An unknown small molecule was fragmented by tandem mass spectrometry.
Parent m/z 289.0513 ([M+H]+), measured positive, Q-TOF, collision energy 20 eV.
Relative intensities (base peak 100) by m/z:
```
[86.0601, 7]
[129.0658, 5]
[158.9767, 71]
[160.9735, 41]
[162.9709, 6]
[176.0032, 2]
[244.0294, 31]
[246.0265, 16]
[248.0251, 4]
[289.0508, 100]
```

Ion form [M+H]+; neutral M computed as 289.0513 - 1.0073 = 288.0440.
Considering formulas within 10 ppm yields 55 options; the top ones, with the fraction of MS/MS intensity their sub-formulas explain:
C8H9FN6O3S -0.2 ppm, 66%
C12H14Cl2N2O2 +2.7 ppm, 69%
C11H14ClN2O3P +3.4 ppm, 69%
C7H13FN2O7S +4.4 ppm, 69%
Result: C12H14Cl2N2O2 (+2.7 ppm, RDBE 6). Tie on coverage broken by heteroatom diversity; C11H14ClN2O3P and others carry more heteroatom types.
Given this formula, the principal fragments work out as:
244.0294 C11H12Cl2NO+, loss of formamide (or NH3 + CO) (CH3NO)
158.9767 C7H5Cl2+, loss of C5H10N2O2
129.0658 C5H9N2O2+, loss of C7H6Cl2
86.0601 C4H8NO+, loss of C8H7Cl2NO
Annotation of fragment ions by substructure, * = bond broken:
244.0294 *C1CN(Cc2c(Cl)cccc2Cl)CCO1
158.9767 *Cc1c(Cl)cccc1Cl
129.0658 *N1CCOC(C(N)=O)C1
86.0601 *C1CN(*)CCO1
It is 4-[(2,6-dichlorophenyl)methyl]morpholine-2-carboxamide, C12H14Cl2N2O2; SMILES string C(c1c(Cl)cccc1Cl)N1CCOC(C(N)=O)C1.
